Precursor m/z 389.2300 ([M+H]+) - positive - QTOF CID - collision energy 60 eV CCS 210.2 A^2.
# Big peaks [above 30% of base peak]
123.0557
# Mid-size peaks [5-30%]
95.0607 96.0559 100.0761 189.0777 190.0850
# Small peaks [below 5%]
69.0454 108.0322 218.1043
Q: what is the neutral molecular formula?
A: C19H28N6O3
Q: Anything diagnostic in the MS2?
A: 100.0761 = methylene-morpholinium
Q: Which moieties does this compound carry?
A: amide, morpholine, pyrazole
Q: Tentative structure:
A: CCc1c(C(=O)Nc2cnn(CC(=O)N3CCOCC3)c2)cnn1C(C)(C)C
